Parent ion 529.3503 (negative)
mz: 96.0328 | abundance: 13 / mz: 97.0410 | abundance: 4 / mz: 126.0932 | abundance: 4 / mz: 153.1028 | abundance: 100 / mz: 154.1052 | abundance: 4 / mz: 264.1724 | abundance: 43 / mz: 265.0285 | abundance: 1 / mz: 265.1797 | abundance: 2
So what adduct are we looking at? [2M-H]-
Best-fit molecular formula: C14H23N3O2
Formula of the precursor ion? C28H45N6O4-
Index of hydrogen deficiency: 5
Groups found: amide; pyrazole
Which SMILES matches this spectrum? C(C(C)C)n1[nH]c(CC(=O)NC2CCCC2)cc1=O
Instrument: Bruker timsTOF Pro 2
Energy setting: 60 eV
CCS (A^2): 240.2
